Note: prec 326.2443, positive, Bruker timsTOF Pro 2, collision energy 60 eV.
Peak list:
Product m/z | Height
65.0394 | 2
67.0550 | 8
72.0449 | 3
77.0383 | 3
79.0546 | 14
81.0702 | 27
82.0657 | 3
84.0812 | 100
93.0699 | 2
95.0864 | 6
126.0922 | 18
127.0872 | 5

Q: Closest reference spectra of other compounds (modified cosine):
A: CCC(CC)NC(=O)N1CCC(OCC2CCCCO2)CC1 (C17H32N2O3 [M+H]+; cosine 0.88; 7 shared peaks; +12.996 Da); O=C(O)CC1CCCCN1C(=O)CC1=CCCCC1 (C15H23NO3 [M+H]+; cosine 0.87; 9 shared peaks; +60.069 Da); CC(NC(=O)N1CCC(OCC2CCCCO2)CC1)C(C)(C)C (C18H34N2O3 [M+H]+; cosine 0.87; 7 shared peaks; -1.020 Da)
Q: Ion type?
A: [M+H]+
Q: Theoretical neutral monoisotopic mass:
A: 325.2365
Q: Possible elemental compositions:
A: C10H31N9OS (-0.6 ppm), C17H31N3O3 (+1.5 ppm), C17H34ClF2N (+6.9 ppm); 13 CHNOPSFCl formulas within 10 ppm
Q: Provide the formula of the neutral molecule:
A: C17H31N3O3
Q: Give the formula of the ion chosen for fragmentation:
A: C17H32N3O3+
Q: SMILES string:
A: C1CC(NC(=O)NCC2(C(C)CCO)CCC2)CCN1C(C)=O
